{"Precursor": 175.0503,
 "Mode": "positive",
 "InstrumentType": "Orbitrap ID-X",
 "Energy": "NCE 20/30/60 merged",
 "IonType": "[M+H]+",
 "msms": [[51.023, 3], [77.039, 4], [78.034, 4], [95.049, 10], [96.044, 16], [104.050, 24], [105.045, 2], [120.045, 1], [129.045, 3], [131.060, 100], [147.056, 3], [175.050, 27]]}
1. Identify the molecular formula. C9H6N2O2
2. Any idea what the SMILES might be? O=C(O)c1ccc2ccncc2n1
3. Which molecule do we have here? 1,7-NAPHTHYRIDINE-2-CARBOXYLIC ACID
